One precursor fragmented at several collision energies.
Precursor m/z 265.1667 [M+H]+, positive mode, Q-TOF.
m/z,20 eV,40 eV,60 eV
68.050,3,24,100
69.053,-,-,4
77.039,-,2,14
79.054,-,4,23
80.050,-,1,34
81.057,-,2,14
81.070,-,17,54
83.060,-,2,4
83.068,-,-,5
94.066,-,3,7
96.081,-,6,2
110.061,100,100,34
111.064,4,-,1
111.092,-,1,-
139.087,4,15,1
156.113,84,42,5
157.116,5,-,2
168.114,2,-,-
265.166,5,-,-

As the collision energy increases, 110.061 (C6H8NO+) gives way to 68.050 (C4H6N+) as the dominant ion.
formula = C13H20N4O2
smiles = Cc1noc(C)c1CNc1nnc(CCC(C)C)o1
name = N-[(3,5-dimethyl-1,2-oxazol-4-yl)methyl]-5-(3-methylbutyl)-1,3,4-oxadiazol-2-amine
